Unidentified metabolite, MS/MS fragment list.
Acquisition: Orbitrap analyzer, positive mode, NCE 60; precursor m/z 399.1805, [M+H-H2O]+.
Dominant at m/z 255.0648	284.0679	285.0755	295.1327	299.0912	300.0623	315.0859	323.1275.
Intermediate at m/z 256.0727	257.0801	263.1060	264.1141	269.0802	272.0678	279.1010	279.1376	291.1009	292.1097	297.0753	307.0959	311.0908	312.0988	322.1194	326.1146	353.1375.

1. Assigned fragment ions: 315.0859 C17H15O6+; 299.0912 C17H15O5+; 285.0755 C16H13O5+
2. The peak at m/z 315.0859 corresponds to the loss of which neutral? C6H12
3. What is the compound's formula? C23H28O7
4. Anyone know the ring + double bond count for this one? 10
5. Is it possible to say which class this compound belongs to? Tannins / Hydrolyzable tannins
6. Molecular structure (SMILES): C1c2cc(OC)c(OC)c(OC)c2-c2c(cc3c(c2OC)OCO3)CC(C)C1(C)O
7. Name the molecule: Besigomsin
8. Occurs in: Schisandra chinensis, Kadsura interior, Kadsura heteroclita, Schisandra sphenanthera and 2 more
